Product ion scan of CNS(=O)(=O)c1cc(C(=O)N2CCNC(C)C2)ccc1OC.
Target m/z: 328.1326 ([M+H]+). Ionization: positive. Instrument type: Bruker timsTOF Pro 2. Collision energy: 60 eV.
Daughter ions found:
{"ms2": [[105.034, 100, "C7H5O+"], [77.039, 60, "C6H5+"], [92.050, 59, "C6H6N+"], [120.045, 53, "C7H6NO+"], [148.040, 50, "C8H6NO2+"], [104.026, 49], [133.029, 37, "C8H5O2+"], [103.018, 35, "C7H3O+"], [228.033, 30, "C9H10NO4S+"], [75.023, 24, "C6H3+"], [78.047, 21, "C6H6+"], [80.049, 18, "C5H6N+"], [119.013, 18], [91.018, 18], [109.053, 16, "C6H7NO+"], [92.026, 14]]}
